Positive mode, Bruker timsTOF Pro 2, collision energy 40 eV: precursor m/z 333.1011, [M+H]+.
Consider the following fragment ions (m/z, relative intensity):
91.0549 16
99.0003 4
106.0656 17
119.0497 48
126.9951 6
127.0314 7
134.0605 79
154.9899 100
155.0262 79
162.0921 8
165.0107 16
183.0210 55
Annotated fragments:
155.0262 C8H8ClO+; 154.9899 C7H4ClO2+; 134.0605 C8H8NO+
Determine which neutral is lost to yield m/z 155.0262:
C9H10N2O2
Key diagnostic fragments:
91.0549 = benzyl/tropylium
Candidate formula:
C17H17ClN2O3
Degree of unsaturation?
10
Detected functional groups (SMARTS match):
amide; benzene ring; aryl chloride
Suggested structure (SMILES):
CCOc1cc(Cl)ccc1C(=O)NCc1cccc(C(N)=O)c1
